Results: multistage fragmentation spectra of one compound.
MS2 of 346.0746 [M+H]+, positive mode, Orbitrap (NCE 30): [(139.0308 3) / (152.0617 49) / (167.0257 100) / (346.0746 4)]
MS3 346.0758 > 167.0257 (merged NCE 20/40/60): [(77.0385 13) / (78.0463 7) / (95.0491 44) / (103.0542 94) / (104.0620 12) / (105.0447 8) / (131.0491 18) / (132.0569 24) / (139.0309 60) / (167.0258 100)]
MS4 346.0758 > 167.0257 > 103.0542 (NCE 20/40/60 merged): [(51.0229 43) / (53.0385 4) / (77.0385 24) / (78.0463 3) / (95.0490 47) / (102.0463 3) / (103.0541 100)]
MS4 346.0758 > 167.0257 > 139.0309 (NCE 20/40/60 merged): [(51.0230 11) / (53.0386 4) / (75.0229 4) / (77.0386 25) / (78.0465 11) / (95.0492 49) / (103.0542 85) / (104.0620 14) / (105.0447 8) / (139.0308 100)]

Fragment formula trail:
C17H14ClFN3O2+ -(C8H6FN3O)-> C9H8ClO+ -(CHClO)-> C8H7+
C17H14ClFN3O2+ -(C8H6FN3O)-> C9H8ClO+ -(CO)-> C8H8Cl+
formula: C17H13ClFN3O2
smiles: O=C(Nc1n[nH]c2ccc(F)cc12)C1CCOc2ccc(Cl)cc21
